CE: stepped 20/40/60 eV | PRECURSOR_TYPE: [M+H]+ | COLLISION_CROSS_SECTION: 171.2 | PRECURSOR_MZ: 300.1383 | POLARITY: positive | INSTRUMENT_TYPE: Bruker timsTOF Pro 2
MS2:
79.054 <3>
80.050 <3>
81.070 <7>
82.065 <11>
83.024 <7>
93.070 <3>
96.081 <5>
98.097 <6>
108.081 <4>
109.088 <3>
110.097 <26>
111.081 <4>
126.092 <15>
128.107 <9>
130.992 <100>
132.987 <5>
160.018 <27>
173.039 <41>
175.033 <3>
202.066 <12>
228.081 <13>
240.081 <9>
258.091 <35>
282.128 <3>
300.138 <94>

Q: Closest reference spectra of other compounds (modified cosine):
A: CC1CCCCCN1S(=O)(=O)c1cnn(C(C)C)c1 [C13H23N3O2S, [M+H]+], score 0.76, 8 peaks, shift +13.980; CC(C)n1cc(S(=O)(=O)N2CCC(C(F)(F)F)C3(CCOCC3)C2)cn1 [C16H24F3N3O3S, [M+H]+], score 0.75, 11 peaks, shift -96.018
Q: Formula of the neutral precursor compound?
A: C13H21N3O3S
Q: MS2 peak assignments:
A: 258.091 C10H16N3O3S+, 173.039 C6H9N2O2S+, 130.992 C3H3N2O2S+, 126.092 C7H12NO+, 110.097 C7H12N+
Q: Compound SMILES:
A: CC(C)n1cc(S(=O)(=O)N2CCC3(CCOC3)C2)cn1
